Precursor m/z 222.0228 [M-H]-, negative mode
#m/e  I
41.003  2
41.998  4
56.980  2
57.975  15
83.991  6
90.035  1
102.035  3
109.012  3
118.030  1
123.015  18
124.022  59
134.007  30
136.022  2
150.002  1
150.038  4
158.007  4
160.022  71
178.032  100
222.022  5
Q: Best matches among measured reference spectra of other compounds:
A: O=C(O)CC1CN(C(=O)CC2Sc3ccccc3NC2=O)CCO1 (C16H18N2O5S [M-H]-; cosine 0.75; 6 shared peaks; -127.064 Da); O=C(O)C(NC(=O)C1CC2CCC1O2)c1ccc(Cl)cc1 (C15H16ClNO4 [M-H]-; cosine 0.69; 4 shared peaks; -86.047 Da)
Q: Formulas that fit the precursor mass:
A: C10H9NO3S (-1.1 ppm), C5H10ClN5OS (+2.8 ppm), C7H7F2NO5 (+3.8 ppm), C5H9F4NO2S (+4.8 ppm); 6 CHNOPSFCl formulas within 5 ppm
Q: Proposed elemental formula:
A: C10H9NO3S
Q: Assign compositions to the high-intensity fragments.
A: 178.032 C9H8NOS-; 160.022 C9H6NS-; 150.038 C8H8NS-; 134.007 C7H4NS-; 124.022 C6H6NS-; 123.015 C6H5NS-; 83.991 C3H2NS-; 57.975 CNS-
Q: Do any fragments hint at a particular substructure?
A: 41.998 = cyanate
Q: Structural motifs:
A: carboxylic acid; lactam; thioether; benzene ring
Q: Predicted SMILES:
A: O=C(O)CC1Sc2ccccc2NC1=O
Q: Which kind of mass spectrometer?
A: Orbitrap ID-X, MSn scans merged into one pseudo-MS2
Q: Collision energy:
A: merged NCE 15/20/40/60
